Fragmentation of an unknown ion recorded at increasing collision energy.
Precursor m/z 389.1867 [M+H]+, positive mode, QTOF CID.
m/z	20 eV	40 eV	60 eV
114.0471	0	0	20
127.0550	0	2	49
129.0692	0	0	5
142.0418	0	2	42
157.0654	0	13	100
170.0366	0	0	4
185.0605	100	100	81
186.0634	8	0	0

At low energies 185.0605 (C12H9O2+) dominates the spectrum; 157.0654 (C11H9O+) does so at high energies.
fragments	185.0605 C12H9O2+, 157.0654 C11H9O+, 142.0418 C10H6O+, 127.0550 C10H7+, 114.0471 C9H6+
formula	C24H24N2O3
name	4-methoxy-N-[(1-methyl-5-oxo-2-phenylpyrrolidin-3-yl)methyl]naphthalene-1-carboxamide
smiles	COc1ccc(C(=O)NCC2CC(=O)N(C)C2c2ccccc2)c2ccccc12
